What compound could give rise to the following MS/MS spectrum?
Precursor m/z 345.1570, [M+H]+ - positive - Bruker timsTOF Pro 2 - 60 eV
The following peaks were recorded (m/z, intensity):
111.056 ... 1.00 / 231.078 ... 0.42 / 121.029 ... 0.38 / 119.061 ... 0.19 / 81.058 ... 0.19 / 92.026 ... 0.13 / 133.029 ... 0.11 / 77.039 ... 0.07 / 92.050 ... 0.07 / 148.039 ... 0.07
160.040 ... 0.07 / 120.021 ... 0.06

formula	C17H20N4O4
smiles	CCc1nc(COc2ccc(C(=O)NC3CCN(C)C3=O)cc2)no1
